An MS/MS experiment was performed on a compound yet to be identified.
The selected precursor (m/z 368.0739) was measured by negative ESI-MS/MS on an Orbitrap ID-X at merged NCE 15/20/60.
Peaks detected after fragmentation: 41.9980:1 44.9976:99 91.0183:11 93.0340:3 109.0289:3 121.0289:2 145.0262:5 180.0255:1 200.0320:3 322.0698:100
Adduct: [M+HCOO]-
Neutral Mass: 323.0769
Formula: C16H12F3NO3
Smiles: O=C(NCc1cccc(C(F)(F)F)c1)c1ccc2c(c1)OCO2
